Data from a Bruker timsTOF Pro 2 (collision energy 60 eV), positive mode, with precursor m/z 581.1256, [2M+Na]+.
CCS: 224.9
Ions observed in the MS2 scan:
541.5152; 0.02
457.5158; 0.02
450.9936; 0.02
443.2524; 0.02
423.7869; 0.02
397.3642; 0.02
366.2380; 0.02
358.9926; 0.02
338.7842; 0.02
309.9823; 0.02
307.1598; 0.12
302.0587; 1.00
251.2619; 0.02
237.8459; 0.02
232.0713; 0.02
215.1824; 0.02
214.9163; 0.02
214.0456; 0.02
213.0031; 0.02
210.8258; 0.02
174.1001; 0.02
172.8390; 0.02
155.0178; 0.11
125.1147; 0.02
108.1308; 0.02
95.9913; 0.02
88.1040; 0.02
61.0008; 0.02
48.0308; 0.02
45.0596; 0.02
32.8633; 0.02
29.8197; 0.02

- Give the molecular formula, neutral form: C12H13N3O3S
- Annotation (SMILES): O=C(NCc1noc(-c2ccco2)n1)C1CCCS1
